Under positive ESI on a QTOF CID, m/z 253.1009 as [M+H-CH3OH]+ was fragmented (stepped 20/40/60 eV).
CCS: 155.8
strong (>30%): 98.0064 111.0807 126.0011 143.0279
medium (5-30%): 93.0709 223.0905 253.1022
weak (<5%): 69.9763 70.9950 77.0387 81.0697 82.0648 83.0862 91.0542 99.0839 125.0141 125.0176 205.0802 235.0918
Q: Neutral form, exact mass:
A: 284.1195
Q: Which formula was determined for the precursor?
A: C12H17N2O2S+
Q: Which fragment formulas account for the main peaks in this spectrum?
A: 223.0905 C11H15N2OS+; 143.0279 C5H7N2OS+; 126.0011 C5H4NOS+; 111.0807 C7H11O+; 98.0064 C4H4NS+; 93.0709 C7H9+; 91.0542 C7H7+; 81.0697 C6H9+
Q: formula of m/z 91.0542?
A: C7H7+
Q: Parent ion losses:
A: CH2O (formaldehyde) to 223.0905
Q: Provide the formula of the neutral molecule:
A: C13H20N2O3S
Q: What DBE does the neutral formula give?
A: 5
Q: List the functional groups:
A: amide, methoxy
Q: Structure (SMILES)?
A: COC1(C(C)NC(=O)c2cc(C)sn2)CCOCC1
